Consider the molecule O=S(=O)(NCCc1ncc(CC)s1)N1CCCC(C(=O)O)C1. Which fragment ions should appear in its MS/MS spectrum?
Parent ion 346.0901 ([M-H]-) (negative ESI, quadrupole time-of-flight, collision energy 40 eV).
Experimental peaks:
77.967 7
94.993 20
110.062 19
126.036 2
126.039 3
127.087 7
128.072 100
163.054 4
190.016 2
CCS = 177.4
